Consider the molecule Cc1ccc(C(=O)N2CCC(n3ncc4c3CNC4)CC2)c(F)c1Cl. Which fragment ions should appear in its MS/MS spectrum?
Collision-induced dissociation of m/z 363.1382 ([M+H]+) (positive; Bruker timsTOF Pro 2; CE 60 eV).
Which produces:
107.0292	60
108.0370	25
116.9904	20
143.0062	400
171.0012	999
